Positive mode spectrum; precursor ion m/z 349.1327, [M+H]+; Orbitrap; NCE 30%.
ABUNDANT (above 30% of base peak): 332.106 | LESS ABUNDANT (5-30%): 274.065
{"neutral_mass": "348.1256", "precursor_ion": "C16H21N4O3S+", "fragments": "332.106 C16H18N3O3S+, 274.065 C13H12N3O2S+", "formula": "C16H20N4O3S", "groups": "amide, thiophene, pyrazole", "smiles": "CC1(C)Cc2c(sc(NC(=O)c3ccn[nH]3)c2C(N)=O)C(C)(C)O1"}
